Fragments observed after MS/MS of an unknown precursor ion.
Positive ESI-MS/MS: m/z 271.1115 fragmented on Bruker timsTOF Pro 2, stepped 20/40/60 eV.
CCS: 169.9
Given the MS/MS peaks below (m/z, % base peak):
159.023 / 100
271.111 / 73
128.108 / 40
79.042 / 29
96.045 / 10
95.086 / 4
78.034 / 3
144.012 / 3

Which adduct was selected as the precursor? [M+H]+. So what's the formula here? C12H18N2O3S. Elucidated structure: O=S(=O)(NC1CCC(CO)CC1)c1cccnc1.
